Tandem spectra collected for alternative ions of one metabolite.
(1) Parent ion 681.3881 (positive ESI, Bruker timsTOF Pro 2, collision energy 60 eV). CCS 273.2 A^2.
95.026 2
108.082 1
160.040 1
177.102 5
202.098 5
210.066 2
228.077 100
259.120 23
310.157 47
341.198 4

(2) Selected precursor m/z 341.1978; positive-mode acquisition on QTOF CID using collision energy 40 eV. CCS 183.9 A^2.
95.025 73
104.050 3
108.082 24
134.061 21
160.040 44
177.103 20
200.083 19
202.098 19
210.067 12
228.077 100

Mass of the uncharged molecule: 340.1904 from 681.3881 as [2M+H]+, 340.1905 from 341.1978 as [M+H]+.
formula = C19H24N4O2
fragments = from the [2M+H]+ precursor, 310.157 C18H20N3O2+; 259.120 C13H15N4O2+; 228.077 C12H10N3O2+; 202.098 C11H12N3O+; 177.102 C10H13N2O+
smiles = CNC(=O)c1cccc(NC(=O)c2cnn(C3CCCCC3)c2)c1C
